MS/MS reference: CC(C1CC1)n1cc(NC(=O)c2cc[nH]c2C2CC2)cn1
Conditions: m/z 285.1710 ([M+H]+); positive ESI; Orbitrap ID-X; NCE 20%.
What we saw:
41.039:22[C3H5+] 69.070:282[C5H9+] 108.081:138[C7H10N+] 134.060:366[C8H8NO+] 217.109:999[C11H13N4O+] 285.171:147[C16H21N4O+]
